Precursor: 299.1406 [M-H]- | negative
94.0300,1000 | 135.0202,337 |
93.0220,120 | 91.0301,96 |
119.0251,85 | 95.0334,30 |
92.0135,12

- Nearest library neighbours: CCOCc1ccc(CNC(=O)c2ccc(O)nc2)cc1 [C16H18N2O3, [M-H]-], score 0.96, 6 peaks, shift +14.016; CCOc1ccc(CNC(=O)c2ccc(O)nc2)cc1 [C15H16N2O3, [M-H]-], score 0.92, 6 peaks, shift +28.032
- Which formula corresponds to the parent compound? C17H20N2O3
- Annotate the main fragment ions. 135.0202 C6H3N2O2-, 119.0251 C6H3N2O-, 94.0300 C5H4NO-, 93.0220 C5H3NO-, 91.0301 C5H3N2-
- Canonical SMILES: CC(C)OCc1ccc(CNC(=O)c2ccc(O)nc2)cc1
- Which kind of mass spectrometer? Bruker timsTOF Pro 2
- Which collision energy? 60 eV
- Collision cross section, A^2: 189.2
